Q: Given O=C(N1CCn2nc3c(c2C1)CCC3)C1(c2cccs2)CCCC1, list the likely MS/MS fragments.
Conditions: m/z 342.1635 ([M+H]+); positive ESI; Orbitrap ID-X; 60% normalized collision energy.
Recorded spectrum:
151.0573=100 [C9H11S+]
97.0103=55 [C5H5S+]
67.0539=39 [C5H7+]
121.0757=23 [C7H9N2+]
135.0914=11 [C8H11N2+]
190.0972=10 [C10H12N3O+]
136.0992=9 [C8H12N2+]
134.0834=9 [C8H10N2+]
106.0648=9 [C7H8N+]
85.0103=8 [C4H5S+]
162.1024=8 [C9H12N3+]
163.1102=5 [C9H13N3+]
164.1179=4 [C9H14N3+]
121.0394=3
147.0914=3 [C9H11N2+]
